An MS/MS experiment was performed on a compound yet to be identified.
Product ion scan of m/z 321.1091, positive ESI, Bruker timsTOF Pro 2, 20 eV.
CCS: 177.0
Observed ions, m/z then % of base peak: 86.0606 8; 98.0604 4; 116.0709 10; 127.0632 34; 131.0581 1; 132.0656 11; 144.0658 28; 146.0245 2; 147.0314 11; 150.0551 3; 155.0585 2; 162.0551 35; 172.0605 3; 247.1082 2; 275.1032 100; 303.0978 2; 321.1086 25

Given [M+H]+, one obtains M = 321.1091 - 1.0073 = 320.1018 Da.
My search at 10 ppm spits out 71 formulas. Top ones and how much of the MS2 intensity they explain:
C16H12N6O2 -1.1 ppm, 42%
C15H16N2O6 +3.1 ppm, 100%
C13H18F2N2O3S +3.8 ppm, 99%
C13H13FN6O3 -4.7 ppm, 59%
Assigned: C15H16N2O6; ppm error +3.1; rings + double bonds 9.
Reading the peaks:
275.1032 C14H15N2O4+, loss of formic acid (or H2O + CO) (CH2O2)
162.0551 C9H8NO2+, loss of C6H9NO4
147.0314 C8H5NO2+, loss of C7H12NO4
144.0658 C6H10NO3+, loss of C9H7NO3
127.0632 C6H9NO2+, loss of C9H8NO4
The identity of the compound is COc1cc(C#N)ccc1OCC(=O)N1CCOCC1C(=O)O, formula C15H16N2O6.
